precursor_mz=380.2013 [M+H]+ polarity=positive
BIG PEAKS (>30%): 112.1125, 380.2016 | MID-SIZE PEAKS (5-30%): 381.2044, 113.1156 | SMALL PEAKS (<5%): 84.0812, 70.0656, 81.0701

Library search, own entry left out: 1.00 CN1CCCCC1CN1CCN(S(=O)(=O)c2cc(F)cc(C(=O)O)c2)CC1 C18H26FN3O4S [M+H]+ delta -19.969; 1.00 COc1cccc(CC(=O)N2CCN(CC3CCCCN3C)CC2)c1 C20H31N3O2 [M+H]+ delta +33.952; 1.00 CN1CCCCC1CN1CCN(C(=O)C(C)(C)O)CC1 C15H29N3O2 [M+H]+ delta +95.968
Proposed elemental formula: C19H29N3O3S
Annotated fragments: 112.1125 C7H14N+
Output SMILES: CN1CCCCC1CN1CCN(S(=O)(=O)c2cccc3c2OCC3)CC1
Instrument: Bruker timsTOF Pro 2
Energy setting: stepped 20/40/60 eV
CCS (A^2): 186.0
